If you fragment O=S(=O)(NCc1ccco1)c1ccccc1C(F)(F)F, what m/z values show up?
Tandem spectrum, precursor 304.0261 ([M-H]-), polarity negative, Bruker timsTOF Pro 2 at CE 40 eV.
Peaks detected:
{"mz": [63.964, 64.970, 68.999, 93.023, 140.998, 145.027, 160.035, 160.039, 161.024], "rel": [9, 15, 5, 3, 3, 100, 4, 4, 7], "ann": ["O2S-", "HO2S-", "", "", "", "C7H4F3-", "", "", ""]}
Ion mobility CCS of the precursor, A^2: 157.5
